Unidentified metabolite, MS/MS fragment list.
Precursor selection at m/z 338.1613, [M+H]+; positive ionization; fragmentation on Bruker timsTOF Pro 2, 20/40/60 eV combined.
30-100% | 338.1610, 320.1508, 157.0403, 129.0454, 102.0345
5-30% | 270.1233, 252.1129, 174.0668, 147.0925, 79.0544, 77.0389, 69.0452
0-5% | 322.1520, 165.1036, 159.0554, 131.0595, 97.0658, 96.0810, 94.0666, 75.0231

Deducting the [M+H]+ adduct from the precursor gives 338.1613 - 1.0073 = 337.1540 Da.
10 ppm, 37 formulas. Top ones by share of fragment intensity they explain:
C18H19N5O2 +0.4 ppm, 100%
C15H20FN5O3 -2.9 ppm, 93%
C16H24N3O3P -4.5 ppm, 93%
C15H23N5O2S -9.6 ppm, 93%
Selected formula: C18H19N5O2 (error +0.4 ppm, RDBE 12).
Sub-formulas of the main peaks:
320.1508 C18H18N5O+, loss of water (H2O)
252.1129 C15H14N3O+, loss of C3H6N2O
157.0403 C9H5N2O+, loss of C9H15N3O
147.0925 C9H11N2+, loss of C9H9N3O2
129.0454 C8H5N2+, loss of C10H15N3O2
102.0345 C7H4N+, loss of C11H16N4O2
79.0544 C6H7+, loss of C12H13N5O2
77.0389 C6H5+, loss of C12H15N5O2
69.0452 C3H5N2+, loss of C15H15N3O2
Candidate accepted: O=C(NC1CC(Cn2cccn2)CC1O)c1cnc2cccnc2c1, C18H19N5O2.
Other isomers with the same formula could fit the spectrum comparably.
